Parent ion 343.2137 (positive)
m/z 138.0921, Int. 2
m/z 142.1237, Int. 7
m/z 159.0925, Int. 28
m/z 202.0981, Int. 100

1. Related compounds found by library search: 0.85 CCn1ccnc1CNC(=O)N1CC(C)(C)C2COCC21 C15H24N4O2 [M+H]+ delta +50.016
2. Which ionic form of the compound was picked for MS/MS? [M+H]+
3. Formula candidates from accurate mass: C19H26N4O2 (+2.5 ppm), C18H31ClN2O2 (-2.9 ppm), C12H23FN10O (+7.0 ppm); 33 CHNOPSFCl formulas within 10 ppm
4. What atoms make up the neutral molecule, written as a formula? C19H26N4O2
5. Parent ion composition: C19H27N4O2+
6. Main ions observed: 202.0981 C11H12N3O+; 159.0925 C10H11N2+; 142.1237 C8H16NO+
7. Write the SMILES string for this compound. O=C(NCCCc1nc2ccccc2[nH]1)N1CCC2(CCOCC2)C1
8. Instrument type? Bruker timsTOF Pro 2
9. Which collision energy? 40 eV
10. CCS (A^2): 191.2
